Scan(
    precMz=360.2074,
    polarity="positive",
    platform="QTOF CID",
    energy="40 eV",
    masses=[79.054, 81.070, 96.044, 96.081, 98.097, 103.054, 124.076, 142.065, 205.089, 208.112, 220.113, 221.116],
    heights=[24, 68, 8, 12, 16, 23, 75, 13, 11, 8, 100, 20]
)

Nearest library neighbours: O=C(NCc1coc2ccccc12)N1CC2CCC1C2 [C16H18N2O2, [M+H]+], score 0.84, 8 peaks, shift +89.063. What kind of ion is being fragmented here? [M+H]+. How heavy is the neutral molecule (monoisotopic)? 359.1998. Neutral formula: C23H25N3O. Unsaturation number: 13. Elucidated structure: O=C(NCC(c1ccccc1)c1c[nH]c2ccccc12)N1CCC2(CC2)C1.
